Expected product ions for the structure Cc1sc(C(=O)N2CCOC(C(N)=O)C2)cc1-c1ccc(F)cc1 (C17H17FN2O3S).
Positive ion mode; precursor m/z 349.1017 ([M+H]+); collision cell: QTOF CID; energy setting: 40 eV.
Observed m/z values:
'147.0611','12'
'219.0280','100' (C12H8FOS+)
'221.0256','6' (C11H9O3S+)
CCS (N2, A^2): 182.9
